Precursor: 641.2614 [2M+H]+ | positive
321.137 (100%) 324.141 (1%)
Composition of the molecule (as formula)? C18H16N4O2. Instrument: Bruker timsTOF Pro 2. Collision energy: 20 eV. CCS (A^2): 240.7.
